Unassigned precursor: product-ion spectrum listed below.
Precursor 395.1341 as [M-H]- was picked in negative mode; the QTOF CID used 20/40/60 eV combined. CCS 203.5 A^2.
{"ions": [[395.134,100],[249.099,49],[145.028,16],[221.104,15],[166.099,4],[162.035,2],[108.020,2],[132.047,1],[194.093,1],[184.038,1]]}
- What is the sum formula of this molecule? C18H19F3N4O3
- Which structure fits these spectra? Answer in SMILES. O=C(CNC(=O)c1ccccc1C(F)(F)F)Nc1cnn(CC2CCCO2)c1
